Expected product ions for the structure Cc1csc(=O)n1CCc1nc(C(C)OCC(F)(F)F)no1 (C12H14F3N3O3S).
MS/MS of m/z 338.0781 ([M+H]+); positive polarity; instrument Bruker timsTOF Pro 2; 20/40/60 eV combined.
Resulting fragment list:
223.069 100
123.056 93
116.017 60
127.037 36
170.027 12
338.079 6
83.011 5
